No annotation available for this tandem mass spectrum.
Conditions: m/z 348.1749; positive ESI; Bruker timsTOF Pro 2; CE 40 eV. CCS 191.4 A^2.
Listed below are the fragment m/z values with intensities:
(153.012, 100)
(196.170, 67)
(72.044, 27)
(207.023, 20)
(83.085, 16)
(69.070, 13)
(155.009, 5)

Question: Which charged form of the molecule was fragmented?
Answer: [M+H]+
Question: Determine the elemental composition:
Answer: C18H25N3O2S
Question: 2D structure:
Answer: O=C(CCn1cnc2sccc2c1=O)NCC1CCCCCCC1
